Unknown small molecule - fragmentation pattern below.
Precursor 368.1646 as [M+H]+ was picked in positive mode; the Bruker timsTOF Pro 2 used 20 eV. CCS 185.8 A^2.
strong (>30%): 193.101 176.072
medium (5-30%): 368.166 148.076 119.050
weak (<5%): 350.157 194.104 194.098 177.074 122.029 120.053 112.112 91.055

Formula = C17H25N3O4S
Groups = amide; sulfonamide; benzene ring; piperidine
Smiles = CCS(=O)(=O)N1CCC(NC(=O)CNC(=O)c2ccc(C)cc2)CC1
